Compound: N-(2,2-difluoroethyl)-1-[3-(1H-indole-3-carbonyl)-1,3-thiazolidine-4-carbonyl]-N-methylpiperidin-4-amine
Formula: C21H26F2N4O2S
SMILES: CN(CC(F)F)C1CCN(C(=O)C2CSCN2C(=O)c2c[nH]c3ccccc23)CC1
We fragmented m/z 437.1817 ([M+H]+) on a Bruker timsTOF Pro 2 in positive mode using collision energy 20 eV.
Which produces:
abundant, >30% at m/z 259.0541.
less abundant, 5-30% at m/z 144.0452, 261.0514, 294.1442.
low abundance, <5% at m/z 231.0588, 437.1824.
CCS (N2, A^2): 194.7
